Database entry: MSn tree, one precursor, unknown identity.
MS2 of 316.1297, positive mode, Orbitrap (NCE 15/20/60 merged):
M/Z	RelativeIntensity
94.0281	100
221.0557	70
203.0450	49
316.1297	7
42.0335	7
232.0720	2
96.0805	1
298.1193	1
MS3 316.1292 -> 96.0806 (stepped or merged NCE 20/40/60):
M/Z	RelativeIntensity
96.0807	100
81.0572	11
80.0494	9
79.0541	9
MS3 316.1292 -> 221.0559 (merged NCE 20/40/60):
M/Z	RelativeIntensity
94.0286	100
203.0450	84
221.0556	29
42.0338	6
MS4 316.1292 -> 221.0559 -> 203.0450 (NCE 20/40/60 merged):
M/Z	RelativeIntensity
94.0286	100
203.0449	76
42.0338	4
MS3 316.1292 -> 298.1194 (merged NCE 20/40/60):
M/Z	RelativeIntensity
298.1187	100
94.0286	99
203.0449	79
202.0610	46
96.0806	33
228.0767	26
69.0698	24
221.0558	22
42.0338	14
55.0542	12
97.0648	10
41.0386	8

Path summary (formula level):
C16H18N3O4+ -(C10H8N2O4)-> C6H10N+
C16H18N3O4+ -(H2O)-> C16H16N3O3+
{"adduct": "[M+H]+", "formula": "C16H17N3O4", "smiles": "Cc1nc(-c2ccco2)[nH]c(=O)c1C(=O)N1CCC2CC2(O)C1"}
